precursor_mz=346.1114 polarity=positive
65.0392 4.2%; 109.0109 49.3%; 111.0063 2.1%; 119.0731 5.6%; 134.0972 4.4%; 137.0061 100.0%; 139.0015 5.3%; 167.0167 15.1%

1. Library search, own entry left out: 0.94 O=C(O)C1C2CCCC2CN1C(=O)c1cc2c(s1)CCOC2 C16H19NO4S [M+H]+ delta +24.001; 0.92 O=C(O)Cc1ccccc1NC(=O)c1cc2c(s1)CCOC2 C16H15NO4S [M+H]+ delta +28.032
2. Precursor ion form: [M+H]+
3. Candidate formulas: C18H19NO4S (+1.9 ppm), C13H20ClN5O2S (+4.3 ppm), C14H12F5N5 (+8.2 ppm); 75 CHNOPSFCl formulas within 10 ppm
4. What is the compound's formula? C18H19NO4S
5. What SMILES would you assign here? CN(C(=O)c1cc2c(s1)CCOC2)C(Cc1ccccc1)C(=O)O
6. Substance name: 2-(N-methyl-1-{4H,6H,7H-thieno[3,2-c]pyran-2-yl}formamido)-3-phenylpropanoic acid
7. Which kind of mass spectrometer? Bruker timsTOF Pro 2
8. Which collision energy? 60 eV
9. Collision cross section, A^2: 176.8
